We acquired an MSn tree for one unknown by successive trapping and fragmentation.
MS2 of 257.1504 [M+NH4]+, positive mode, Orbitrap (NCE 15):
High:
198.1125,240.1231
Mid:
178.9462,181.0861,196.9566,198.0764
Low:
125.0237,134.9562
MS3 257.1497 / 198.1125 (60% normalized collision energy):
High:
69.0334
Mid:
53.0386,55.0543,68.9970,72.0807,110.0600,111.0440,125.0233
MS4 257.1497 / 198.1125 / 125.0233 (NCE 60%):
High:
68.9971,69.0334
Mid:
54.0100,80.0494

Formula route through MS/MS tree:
C12H21N2O4+, minus C2H5NO gives C10H16NO3+, minus C4H11N gives C6H5O3+
Formula	C12H17NO4
Class	Organoheterocyclic compounds > Pyrans > Pyranones and derivatives
Np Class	Polyketides > Cyclic polyketides
Smiles	COc1cc(C(NC(C)=O)C(C)C)oc(=O)c1
Name	Campyrone C
